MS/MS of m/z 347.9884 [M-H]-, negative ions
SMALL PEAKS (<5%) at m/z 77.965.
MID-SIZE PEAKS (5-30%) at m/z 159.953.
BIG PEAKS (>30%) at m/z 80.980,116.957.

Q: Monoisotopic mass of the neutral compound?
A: 348.9958
Q: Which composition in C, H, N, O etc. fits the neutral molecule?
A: C11H12ClN3O4S2
Q: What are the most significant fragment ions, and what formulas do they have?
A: 159.953 C4H2NO2S2-, 116.957 C4H2ClS-, 80.980 C4HS-
Q: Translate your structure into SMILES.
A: C(=O)(O)C(NS(=O)(=O)c1ccc(Cl)s1)c1cnn(C)c1C
Q: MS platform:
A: Orbitrap ID-X
Q: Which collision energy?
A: NCE 60%
